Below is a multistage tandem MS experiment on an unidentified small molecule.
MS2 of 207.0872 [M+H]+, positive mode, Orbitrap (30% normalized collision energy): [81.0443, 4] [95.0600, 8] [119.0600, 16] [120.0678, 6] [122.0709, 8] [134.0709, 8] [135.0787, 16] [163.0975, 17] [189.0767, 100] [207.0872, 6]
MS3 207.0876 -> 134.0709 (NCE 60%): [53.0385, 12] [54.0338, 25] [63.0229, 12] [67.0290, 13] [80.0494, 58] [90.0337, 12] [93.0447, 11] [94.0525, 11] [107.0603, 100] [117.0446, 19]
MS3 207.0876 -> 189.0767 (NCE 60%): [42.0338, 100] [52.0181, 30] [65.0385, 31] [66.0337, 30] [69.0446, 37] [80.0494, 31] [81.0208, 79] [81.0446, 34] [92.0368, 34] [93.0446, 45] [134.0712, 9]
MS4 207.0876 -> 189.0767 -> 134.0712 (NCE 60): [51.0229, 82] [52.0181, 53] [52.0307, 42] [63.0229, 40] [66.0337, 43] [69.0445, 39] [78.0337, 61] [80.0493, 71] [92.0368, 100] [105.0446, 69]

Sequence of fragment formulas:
C9H11N4O2+ -(H2O)-> C9H9N4O+ -(C2HNO)-> C7H8N3+
Top-ranked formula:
C9H10N4O2
Structural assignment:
Cc1nn(C)c(-n2cccn2)c1C(=O)O
